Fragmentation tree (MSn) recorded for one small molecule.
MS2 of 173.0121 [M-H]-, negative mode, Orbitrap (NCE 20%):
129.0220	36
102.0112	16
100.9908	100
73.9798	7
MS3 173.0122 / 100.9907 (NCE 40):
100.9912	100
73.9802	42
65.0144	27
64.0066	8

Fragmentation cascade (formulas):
C6H6ClN2O2-, minus C3H4O2 gives C3H2ClN2-
formula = C6H7ClN2O2
smiles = CCn1ncc(Cl)c1C(=O)O
